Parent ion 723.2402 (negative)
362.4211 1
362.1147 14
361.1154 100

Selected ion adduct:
[2M-H]-
Write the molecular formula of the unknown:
C19H17F3N2O2
MS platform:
Bruker timsTOF Pro 2
Collision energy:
40 eV
CCS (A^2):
268.5
